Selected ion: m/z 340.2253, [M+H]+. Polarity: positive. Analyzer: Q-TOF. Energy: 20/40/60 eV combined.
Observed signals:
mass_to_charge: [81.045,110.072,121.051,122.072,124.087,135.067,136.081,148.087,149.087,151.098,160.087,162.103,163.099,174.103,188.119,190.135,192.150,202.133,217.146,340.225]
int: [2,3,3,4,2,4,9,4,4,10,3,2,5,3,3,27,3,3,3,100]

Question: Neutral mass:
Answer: 339.2171
Question: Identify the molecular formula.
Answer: C18H25N7
Question: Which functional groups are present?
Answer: pyrrolidine
Question: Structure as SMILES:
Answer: CCNc1nccnc1N1CC(c2nc(C3CC3)n[nH]2)C(C2CC2)C1
